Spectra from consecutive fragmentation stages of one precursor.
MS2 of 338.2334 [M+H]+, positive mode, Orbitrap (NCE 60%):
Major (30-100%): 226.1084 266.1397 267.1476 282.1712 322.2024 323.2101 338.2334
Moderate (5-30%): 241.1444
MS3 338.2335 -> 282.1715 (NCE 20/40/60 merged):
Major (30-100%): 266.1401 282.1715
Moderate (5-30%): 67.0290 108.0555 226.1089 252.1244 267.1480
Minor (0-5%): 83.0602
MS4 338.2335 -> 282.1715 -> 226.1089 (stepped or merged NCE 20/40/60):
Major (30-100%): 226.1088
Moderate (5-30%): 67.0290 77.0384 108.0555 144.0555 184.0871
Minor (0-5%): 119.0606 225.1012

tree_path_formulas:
C20H28N5+ -(C4H8)-> C16H20N5+ -(C4H8)-> C12H12N5+
1. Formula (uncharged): C20H27N5
2. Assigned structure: CCCCNc1cc(C)nc2nc(-c3ccc(C(C)(C)C)cc3)nn12
